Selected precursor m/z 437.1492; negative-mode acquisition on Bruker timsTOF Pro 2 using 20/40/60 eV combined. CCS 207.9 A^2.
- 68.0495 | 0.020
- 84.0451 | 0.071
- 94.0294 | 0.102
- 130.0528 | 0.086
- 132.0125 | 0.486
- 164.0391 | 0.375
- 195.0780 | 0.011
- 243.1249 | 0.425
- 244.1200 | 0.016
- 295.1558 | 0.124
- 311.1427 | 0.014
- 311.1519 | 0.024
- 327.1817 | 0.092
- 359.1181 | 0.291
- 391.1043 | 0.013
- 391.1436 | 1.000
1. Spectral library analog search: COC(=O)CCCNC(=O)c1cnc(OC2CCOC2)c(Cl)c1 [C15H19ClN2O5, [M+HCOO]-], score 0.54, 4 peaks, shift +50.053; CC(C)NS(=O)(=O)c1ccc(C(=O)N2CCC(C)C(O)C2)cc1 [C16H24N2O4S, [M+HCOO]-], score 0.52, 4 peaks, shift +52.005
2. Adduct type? [M+HCOO]-
3. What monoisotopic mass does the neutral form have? 392.1518
4. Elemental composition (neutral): C18H24N4O4S
5. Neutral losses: CH2O2 (formic acid from the adduct) to 391.1436
6. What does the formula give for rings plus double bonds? 9
7. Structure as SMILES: COC1CS(=O)(=O)CC1NC(=O)Nc1cnn(-c2ccccc2)c1C(C)C
